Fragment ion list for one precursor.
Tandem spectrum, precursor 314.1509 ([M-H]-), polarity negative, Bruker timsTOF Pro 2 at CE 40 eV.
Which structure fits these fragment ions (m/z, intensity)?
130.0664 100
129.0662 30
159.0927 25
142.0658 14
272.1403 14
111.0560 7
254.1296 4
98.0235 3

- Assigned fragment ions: 272.1403 C15H18N3O2-, 159.0927 C10H11N2-, 142.0658 C10H8N-, 130.0664 C9H8N-, 129.0662 C5H9N2O2-
- Loss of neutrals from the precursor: C2H2O (ketene) to 272.1403
- Formula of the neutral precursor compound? C17H21N3O3
- How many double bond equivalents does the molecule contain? 9
- Molecular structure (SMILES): CC(=O)N1CC(O)CC1C(=O)NCCc1cc2ccccc2[nH]1
